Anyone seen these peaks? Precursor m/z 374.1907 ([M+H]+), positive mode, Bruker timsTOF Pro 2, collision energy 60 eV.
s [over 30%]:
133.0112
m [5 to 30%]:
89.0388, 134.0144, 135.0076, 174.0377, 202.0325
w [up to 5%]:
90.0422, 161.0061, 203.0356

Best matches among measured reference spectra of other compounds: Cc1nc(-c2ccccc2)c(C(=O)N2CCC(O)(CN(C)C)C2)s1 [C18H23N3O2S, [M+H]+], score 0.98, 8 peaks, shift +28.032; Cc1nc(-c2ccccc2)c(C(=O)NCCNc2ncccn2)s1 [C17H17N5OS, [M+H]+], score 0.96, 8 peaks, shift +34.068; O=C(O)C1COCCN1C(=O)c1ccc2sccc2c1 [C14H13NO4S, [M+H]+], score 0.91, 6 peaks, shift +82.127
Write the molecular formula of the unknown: C20H27N3O2S
Write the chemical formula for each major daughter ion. 202.0325 C11H8NOS+; 174.0377 C10H8NS+
Precursor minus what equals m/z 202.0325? C9H20N2O
Structure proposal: s1c(C)nc(-c2ccccc2)c1C(=O)NCC1CN(CC(C)C)CCO1
